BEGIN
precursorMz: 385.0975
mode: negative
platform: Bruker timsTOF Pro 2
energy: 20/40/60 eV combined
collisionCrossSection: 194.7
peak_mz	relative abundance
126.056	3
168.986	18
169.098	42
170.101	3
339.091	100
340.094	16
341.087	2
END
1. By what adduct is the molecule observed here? [M+HCOO]-
2. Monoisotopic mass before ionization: 340.0990
3. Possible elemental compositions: C7H20ClF2N6O3P (+0.6 ppm), C16H18ClFN2O3 (+0.9 ppm), C11H21ClF4N2OS (-1.8 ppm), C9H15ClF2N8O2 (+5.4 ppm), C12H14ClFN8O (+8.8 ppm); 85 CHNOPSFCl formulas within 10 ppm
4. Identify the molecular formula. C16H18ClFN2O3
5. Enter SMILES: NC(=O)C12CCOCC1CN(C(=O)Cc1ccc(F)cc1Cl)C2
6. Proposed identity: (3aR,7aR)-2-[2-(2-chloro-4-fluorophenyl)acetyl]-octahydropyrano[3,4-c]pyrrole-7a-carboxamide
